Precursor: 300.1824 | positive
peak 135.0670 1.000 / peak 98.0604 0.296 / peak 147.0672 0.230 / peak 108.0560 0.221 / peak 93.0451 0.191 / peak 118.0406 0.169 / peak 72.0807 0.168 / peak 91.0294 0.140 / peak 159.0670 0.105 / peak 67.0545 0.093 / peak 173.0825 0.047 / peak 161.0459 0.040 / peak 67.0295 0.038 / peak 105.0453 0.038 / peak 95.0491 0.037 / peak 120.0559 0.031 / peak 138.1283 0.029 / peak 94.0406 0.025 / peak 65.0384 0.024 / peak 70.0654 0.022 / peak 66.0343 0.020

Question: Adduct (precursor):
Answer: [M+H]+
Question: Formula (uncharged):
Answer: C16H21N5O
Question: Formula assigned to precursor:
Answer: C16H22N5O+
Question: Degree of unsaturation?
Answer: 9
Question: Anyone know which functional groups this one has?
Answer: amide; nitrile; pyrrolidine; pyrimidine
Question: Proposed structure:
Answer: C1CCN(C(=O)C2CCC(Nc3nc(C)cc(C#N)n3)C2)C1
Question: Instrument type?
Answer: Bruker timsTOF Pro 2
Question: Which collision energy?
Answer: 60 eV
Question: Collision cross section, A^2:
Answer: 171.2
